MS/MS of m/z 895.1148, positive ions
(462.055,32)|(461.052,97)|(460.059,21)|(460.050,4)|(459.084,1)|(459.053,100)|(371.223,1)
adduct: [2M+Na]+
formula: C19H21BrN2O5
instrument: Bruker timsTOF Pro 2
collision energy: stepped 20/40/60 eV
ccs: 273.5
